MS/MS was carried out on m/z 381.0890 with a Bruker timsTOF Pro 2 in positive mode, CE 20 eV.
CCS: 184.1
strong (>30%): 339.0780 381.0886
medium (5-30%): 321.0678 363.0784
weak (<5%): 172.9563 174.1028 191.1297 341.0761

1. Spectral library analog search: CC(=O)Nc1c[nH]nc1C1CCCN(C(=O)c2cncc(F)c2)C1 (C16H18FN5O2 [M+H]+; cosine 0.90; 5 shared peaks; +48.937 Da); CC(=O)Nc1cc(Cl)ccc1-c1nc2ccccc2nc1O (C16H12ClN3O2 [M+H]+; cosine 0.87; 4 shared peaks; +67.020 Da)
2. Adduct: [M+H]+
3. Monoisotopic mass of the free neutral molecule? 380.0807
4. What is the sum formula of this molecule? C17H18Cl2N4O2
5. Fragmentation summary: 363.0784 C17H17Cl2N4O+; 339.0780 C15H17Cl2N4O+; 321.0678 C15H15Cl2N4+; 191.1297 C10H15N4+; 172.9563 C7H3Cl2O+
6. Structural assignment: CC(=O)Nc1c[nH]nc1C1CCCN(C(=O)c2cc(Cl)ccc2Cl)C1
